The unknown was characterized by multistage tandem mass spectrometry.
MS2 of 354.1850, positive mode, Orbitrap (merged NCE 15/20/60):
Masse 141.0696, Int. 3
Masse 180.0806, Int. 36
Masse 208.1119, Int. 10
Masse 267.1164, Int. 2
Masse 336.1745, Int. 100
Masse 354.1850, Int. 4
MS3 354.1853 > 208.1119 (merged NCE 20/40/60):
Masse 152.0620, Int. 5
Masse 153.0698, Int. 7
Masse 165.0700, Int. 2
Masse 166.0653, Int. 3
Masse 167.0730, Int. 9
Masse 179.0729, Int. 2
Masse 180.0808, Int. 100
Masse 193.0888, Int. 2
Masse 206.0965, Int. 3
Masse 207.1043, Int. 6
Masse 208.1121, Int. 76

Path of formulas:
C25H24NO+ -(C10H10O)-> C15H14N+
Adduct	[M+H]+
Formula	C25H23NO
Smiles	c1cc(C(O)(c2ccc3ccccc3c2)C2CCCN2)cc2ccccc12
Name	(R)-DI-2-NAPHTHYLPROLINOL
